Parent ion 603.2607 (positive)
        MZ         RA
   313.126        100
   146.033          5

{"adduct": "[2M+Na]+", "formula": "C12H17F3N4O", "fragments": "146.033 C5H5N3NaO+", "smiles": "FC(F)(F)C1CCN(C(=O)Nc2ccn(C)n2)C1(C)C", "instrument": "Bruker timsTOF Pro 2", "collision_energy": "stepped 20/40/60 eV", "ccs": "236.1"}
